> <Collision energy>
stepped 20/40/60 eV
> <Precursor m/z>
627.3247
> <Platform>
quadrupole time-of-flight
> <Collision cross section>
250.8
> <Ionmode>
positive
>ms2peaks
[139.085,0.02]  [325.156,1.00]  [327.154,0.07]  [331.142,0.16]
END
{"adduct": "[2M+Na]+", "neutral_mass": "302.1664", "formula": "C14H26N2O3S", "smiles": "C(C12CCC(CC1)CC2)S(=O)(=O)NC(C)C(=O)NCC"}
